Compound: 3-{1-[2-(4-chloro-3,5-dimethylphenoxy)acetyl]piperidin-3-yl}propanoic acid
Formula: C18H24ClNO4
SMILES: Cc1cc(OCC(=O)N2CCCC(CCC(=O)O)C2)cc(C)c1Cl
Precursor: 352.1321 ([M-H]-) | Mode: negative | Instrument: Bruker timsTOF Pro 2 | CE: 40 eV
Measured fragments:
+++ (>30%) at m/z 155.0268 [C8H8ClO-] 156.1029 [C8H14NO2-].
++ (5-30%) at m/z 195.0210 [C10H8ClO2-].
+ (<5%) at m/z 167.0275 [C9H8ClO-].
CCS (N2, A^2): 196.6
